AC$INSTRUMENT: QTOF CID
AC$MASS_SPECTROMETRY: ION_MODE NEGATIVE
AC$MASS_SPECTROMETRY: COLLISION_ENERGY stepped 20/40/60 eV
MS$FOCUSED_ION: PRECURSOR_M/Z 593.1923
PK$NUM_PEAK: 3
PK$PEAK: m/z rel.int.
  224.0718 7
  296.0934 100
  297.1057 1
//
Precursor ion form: [2M-H]-. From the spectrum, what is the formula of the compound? C17H15NO4. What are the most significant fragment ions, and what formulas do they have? 296.0934 C17H14NO4-, 224.0718 C14H10NO2-. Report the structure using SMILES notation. Cc1c(C(=O)NCCC(=O)O)oc2c1ccc1ccccc12.
